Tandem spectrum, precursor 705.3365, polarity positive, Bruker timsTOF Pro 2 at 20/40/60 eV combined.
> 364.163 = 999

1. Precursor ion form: [2M+Na]+
2. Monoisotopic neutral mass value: 341.1739
3. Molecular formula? C19H23N3O3
4. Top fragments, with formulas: 364.163 C19H23N3NaO3+
